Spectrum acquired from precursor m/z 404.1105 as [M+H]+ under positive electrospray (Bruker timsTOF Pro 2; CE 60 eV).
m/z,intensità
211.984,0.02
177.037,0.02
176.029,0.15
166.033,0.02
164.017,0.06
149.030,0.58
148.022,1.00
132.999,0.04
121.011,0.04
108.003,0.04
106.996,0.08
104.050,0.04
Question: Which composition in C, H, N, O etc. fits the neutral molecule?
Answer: C19H21N3O3S2
Question: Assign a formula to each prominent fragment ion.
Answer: 149.030 C8H7NS+; 148.022 C8H6NS+; 104.050 C7H6N+
Question: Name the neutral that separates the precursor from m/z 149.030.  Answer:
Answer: C11H15N2O3S
Question: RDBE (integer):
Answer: 11
Question: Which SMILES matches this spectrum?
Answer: Cc1ccc(C)c(NC(=O)CN(C)S(=O)(=O)c2ccc3nc(C)sc3c2)c1
Question: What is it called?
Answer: N-(2,5-dimethylphenyl)-2-(N-methyl-2-methyl-1,3-benzothiazole-6-sulfonamido)acetamide
